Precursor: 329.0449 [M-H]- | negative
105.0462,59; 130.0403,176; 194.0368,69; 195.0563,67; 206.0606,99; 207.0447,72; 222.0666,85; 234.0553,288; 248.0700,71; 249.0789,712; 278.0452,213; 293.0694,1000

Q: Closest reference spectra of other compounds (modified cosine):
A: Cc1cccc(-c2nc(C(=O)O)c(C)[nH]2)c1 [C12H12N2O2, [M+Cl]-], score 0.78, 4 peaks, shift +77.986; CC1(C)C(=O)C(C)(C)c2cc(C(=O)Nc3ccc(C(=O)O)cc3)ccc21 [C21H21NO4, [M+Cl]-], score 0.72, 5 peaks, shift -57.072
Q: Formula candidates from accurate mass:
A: C15H11ClN4O3 (+0.6 ppm), C14H11N4O4P (+1.2 ppm), C12H15Cl2F3N2O (+2.5 ppm), C13H12F6OS (+2.6 ppm), C9H15FN2O8S (-3.4 ppm); 105 CHNOPSFCl formulas within 10 ppm
Q: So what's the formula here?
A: C15H11ClN4O3
Q: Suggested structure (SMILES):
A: Cn1cnc(C=C(Cl)c2nc3cc(C(=O)O)ccc3c(=O)[nH]2)c1
Q: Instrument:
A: Bruker timsTOF Pro 2
Q: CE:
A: 40 eV
Q: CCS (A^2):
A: 180.3
